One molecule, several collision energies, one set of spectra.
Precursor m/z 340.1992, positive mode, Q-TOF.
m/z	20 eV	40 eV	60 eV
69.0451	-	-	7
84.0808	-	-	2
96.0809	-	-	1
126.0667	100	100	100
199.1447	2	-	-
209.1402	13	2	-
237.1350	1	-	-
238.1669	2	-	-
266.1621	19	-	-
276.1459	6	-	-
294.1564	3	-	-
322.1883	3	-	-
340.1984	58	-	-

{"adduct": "[M+H]+", "fragments": "266.1621 C12H20N5O2+, 209.1402 C10H17N4O+, 126.0667 C5H8N3O+", "formula": "C15H25N5O4", "smiles": "CCOCC(=O)NC1CCCCN(Cc2nn(C)c(=O)n2C)C1=O"}
